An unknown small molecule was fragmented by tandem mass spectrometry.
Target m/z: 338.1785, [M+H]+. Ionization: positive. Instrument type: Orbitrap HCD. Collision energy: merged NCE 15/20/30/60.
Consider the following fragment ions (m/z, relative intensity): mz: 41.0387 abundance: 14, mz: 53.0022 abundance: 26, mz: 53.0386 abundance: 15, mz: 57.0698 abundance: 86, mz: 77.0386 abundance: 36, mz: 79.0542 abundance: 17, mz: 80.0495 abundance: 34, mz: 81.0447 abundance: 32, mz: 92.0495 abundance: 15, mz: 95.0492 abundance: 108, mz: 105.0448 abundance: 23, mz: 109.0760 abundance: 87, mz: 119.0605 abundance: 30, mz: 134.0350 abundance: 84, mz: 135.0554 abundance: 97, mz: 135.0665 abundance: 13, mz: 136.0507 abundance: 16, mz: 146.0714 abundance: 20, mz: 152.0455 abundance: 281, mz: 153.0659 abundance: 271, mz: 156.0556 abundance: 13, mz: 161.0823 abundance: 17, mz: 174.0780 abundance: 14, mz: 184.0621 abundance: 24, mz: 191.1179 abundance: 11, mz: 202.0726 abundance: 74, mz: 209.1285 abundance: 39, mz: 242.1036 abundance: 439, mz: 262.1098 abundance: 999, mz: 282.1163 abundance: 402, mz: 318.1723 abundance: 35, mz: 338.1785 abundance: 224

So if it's [M+H]+, the molecule itself is 338.1785 - 1.0073 = 337.1712 Da.
15 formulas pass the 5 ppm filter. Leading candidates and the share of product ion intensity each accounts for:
C16H21F2N5O -0.6 ppm, 69%
C16H29F2NS2 +0.8 ppm, 63%
C8H23ClF3N9 -1.4 ppm, 60%
m/z 135.0554: C7H7N2O+ (C16H21F2N5O); unassigned (C16H29F2NS2).
The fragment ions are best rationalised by C16H21F2N5O (delta -0.6 ppm, RDBE 8).
Annotated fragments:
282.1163 C12H14F2N5O+, loss of butene (C4H8)
262.1098 C12H13FN5O+, loss of C4H9F
242.1036 C12H12N5O+, loss of C4H10F2
135.0554 C7H7N2O+, loss of C9H15F2N3
134.0350 C6H4N3O+, loss of C10H18F2N2
109.0760 C6H9N2+, loss of C10H13F2N3O
57.0698 C4H9+, loss of C12H13F2N5O; butyl cation
We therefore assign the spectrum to Cc1[nH]nc(C(F)F)c1NC(=O)c1cc(C2CC2)n(C(C)(C)C)n1, a compound of formula C16H21F2N5O.
